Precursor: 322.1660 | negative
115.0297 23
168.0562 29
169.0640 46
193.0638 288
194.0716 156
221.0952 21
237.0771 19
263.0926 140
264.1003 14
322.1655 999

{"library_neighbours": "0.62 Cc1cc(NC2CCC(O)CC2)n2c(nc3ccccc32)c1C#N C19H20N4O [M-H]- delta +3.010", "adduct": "[M-H]-", "candidate_formulas": "C17H25NO5 (0.0 ppm), C10H25N7O3S (-2.1 ppm), C14H26FNO6 (-3.5 ppm), C18H21N5O (-4.1 ppm), C10H22FN7O4 (+4.8 ppm); 12 CHNOPSFCl formulas within 5 ppm", "formula": "C18H21N5O", "fragments": "263.0926 C15H11N4O-; 194.0716 C12H8N3-; 193.0638 C12H7N3-; 169.0640 C10H7N3-", "smiles": "N(C(=O)c1cccc2[nH]c(-c3ccncc3)nc12)C(C)CN(C)C", "instrument": "Orbitrap ID-X", "collision_energy": "merged NCE 20/45/60"}
